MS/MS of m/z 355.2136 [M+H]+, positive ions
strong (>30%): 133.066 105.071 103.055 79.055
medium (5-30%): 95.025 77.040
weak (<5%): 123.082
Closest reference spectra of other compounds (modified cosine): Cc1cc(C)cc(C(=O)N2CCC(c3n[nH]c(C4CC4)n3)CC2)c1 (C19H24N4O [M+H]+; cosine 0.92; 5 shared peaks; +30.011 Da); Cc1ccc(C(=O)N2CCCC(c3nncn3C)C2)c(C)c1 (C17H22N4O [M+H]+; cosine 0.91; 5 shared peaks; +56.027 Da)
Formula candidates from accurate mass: C20H26N4O2 (+2.1 ppm), C12H30N6O4S (+3.9 ppm), C13H31FN6S2 (+7.8 ppm), C14H31ClN4O4 (+8.3 ppm), C17H27F5N2 (-8.8 ppm); 39 CHNOPSFCl formulas within 10 ppm
Formula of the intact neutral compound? C20H26N4O2
Best-matching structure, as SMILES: CCc1ccc(C(=O)N2CCN(C(=O)c3ccnn3C(C)C)CC2)cc1
Substance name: 1-(4-ethylbenzoyl)-4-[1-(propan-2-yl)-1H-pyrazole-5-carbonyl]piperazine
MS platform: Bruker timsTOF Pro 2
Which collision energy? 60 eV
CCS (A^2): 188.6
